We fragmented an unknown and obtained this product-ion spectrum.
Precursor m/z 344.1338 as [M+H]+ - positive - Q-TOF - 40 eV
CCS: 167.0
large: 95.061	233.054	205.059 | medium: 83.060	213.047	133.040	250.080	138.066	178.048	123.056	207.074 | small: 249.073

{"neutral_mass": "343.1256", "formula": "C14H16F3N5O2", "smiles": "Cc1n[nH]cc1CNC(=O)NCc1ccnc(OCC(F)(F)F)c1"}
